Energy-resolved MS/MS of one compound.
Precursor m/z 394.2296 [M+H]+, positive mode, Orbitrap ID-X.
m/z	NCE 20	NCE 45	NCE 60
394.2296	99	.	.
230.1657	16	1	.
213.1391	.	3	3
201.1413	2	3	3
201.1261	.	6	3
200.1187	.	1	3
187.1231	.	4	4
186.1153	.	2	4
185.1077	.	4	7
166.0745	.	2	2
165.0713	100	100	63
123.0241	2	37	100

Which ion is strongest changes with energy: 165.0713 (C10H10FO+) at the low end, 123.0241 (C7H4FO+) at the high end.
{"formula": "C24H28FN3O", "name": "lumateperone", "smiles": "CN1CCN2c3c(cccc31)C1CN(CCCC(=O)c3ccc(F)cc3)CCC12"}
